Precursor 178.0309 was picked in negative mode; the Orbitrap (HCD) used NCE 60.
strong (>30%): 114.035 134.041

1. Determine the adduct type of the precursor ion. [M-H]-
2. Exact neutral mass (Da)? 179.0383
3. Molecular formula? C9H6FNO2
4. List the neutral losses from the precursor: CO2 (carbon dioxide) to 134.041
5. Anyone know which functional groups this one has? carboxylic acid; benzene ring; indole; aryl fluoride
6. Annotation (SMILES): O=C(O)c1cc2c(F)cccc2[nH]1
